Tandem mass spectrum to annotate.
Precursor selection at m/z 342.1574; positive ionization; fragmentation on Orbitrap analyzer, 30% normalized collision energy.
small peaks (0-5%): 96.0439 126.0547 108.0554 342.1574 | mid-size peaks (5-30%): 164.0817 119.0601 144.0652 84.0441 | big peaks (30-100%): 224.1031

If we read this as [M+H]+, the neutral should be 342.1574 - 1.0073 = 341.1501 Da.
21 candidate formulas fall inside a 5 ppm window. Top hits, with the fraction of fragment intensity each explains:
C14H20FN5O4 +0.6 ppm, 100%
C15H24N3O4P -0.9 ppm, 100%
C12H22F3N5OS +1.2 ppm, 82%
C16H24ClN3O3 -1.5 ppm, 100%
C17H19N5O3 +3.9 ppm, 100%
Equal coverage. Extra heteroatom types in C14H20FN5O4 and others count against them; C17H19N5O3 stands (+3.9 ppm, RDBE 11).
Interpretation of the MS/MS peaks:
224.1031 C10H14N3O3+, loss of C7H6N2
164.0817 C8H10N3O+, loss of C9H10N2O2
144.0652 C6H10NO3+, loss of C11H10N4
126.0547 C6H8NO2+, loss of C11H12N4O
119.0601 C7H7N2+, loss of C10H13N3O3
108.0554 C5H6N3+, loss of C12H14N2O3
96.0439 C5H6NO+, loss of C12H14N4O2
84.0441 C4H6NO+, loss of C13H14N4O2
Structural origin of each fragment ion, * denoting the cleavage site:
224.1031 *CC(C)(NC(=O)Cn1cccn1)C(=O)OC
164.0817 *CC(*)(C)NC(=O)Cn1cccn1
119.0601 *n1cnc2ccccc21
Formula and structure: C17H19N5O3; COC(=O)C(C)(Cn1cnc2ccccc21)NC(=O)Cn1cccn1
